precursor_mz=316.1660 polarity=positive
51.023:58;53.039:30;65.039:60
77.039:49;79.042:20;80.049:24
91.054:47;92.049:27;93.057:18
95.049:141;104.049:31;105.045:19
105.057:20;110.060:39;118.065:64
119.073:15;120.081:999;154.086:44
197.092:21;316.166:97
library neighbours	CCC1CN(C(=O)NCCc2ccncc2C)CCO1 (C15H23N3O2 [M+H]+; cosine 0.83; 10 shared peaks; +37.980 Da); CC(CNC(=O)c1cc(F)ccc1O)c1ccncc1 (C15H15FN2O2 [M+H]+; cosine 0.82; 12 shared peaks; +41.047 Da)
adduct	[M+H]+
candidate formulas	C9H23ClFN7O2 (+0.5 ppm), C17H21N3O3 (+1.4 ppm), C14H22FN3O4 (-2.3 ppm), C16H26ClNO3 (-4.4 ppm); 17 CHNOPSFCl formulas within 5 ppm
formula	C17H21N3O3
fragments	120.081 C8H10N+; 118.065 C8H8N+; 95.049 C6H7O+; 65.039 C5H5+; 51.023 C4H3+
smiles	c1cc(CCNC(=O)N2CCOC(c3ccco3)C2)c(C)cn1
name	2-(furan-2-yl)-N-[2-(3-methylpyridin-4-yl)ethyl]morpholine-4-carboxamide
instrument	Orbitrap ID-X, MSn scans merged into one pseudo-MS2
collision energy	merged NCE 20/30/40/60
